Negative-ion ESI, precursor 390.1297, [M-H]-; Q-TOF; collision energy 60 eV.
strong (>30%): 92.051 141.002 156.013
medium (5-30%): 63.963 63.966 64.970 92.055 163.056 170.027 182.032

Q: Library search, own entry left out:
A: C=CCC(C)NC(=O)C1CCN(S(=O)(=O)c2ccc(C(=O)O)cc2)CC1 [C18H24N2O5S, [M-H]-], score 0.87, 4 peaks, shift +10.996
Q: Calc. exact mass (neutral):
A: 391.1366
Q: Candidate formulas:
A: C19H22FN3O3S (+1.0 ppm), C16H24Cl2FN5O (+7.1 ppm), C15H26N3O5PS (+10.0 ppm); 121 CHNOPSFCl formulas within 10 ppm
Q: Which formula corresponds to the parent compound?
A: C19H22FN3O3S
Q: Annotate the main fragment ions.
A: 156.013 C6H6NO2S-; 141.002 C6H5O2S-; 92.055 C3H10NS-; 92.051 C6H6N-; 64.970 HO2S-
Q: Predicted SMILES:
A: c1(F)cccc(CNC(=O)N2CCCN(S(=O)(=O)c3ccccc3)CC2)c1
Q: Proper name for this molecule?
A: 4-(benzenesulfonyl)-N-[(3-fluorophenyl)methyl]-1,4-diazepane-1-carboxamide
